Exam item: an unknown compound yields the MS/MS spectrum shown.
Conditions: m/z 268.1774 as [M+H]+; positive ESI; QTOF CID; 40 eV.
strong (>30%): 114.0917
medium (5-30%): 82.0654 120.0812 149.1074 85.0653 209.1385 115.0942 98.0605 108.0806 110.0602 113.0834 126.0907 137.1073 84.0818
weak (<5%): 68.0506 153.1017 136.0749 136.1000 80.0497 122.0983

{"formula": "C12H21N5O2", "smiles": "CNC(=O)C1(COC)CCCN1Cc1cn(C)nn1"}
